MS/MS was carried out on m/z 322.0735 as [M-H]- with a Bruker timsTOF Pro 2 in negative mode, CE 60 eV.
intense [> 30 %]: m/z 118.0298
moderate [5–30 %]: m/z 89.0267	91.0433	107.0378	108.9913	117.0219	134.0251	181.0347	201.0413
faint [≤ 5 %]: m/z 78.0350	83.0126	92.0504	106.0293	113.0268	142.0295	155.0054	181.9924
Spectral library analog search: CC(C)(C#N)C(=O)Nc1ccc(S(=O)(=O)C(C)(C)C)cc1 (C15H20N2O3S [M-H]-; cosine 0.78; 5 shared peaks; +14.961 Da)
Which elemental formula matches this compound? C13H16F3NO3S
Q: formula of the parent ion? C13H15F3NO3S-
Structure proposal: CC(C)(C)S(=O)(=O)c1ccc(NC(=O)CC(F)(F)F)cc1
